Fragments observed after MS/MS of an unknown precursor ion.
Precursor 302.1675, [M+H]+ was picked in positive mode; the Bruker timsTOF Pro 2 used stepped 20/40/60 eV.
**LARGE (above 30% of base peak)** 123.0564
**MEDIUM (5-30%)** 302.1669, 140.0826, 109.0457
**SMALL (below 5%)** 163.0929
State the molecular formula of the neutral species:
C17H20FN3O
Does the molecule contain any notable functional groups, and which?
amide, benzene ring, pyrazole, aryl fluoride
Top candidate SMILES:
Cc1[nH]nc(C(=O)NC2CCC(c3cccc(F)c3)C2)c1C
Identity:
N-[3-(3-fluorophenyl)cyclopentyl]-4,5-dimethyl-1H-pyrazole-3-carboxamide
